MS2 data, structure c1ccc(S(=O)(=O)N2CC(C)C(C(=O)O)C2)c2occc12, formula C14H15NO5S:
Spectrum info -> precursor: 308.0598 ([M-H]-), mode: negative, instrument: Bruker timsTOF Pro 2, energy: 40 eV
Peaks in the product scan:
big peaks, above 30% of base peak	117.034, 180.996
mid-size peaks, 5-30%	132.045, 196.007, 264.069
